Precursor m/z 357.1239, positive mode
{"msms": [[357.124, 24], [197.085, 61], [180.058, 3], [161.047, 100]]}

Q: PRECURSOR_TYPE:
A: [M+H]+
Q: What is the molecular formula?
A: C17H17ClN6O
Q: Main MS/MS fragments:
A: 197.085 C10H14ClN2+; 161.047 C7H5N4O+
Q: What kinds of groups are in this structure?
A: aniline nitrogen; urea; benzene ring; pyridine; pyrrolidine; aryl chloride
Q: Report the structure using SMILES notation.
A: Clc1cccc(N2CCC(NC(=O)Nc3nc4ccccn4n3)C2)c1
Q: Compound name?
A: 3-[1-(3-chlorophenyl)pyrrolidin-3-yl]-1-{[1,2,4]triazolo[1,5-a]pyridin-2-yl}urea
Q: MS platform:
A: Bruker timsTOF Pro 2
Q: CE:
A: 20 eV
Q: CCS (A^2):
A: 187.6
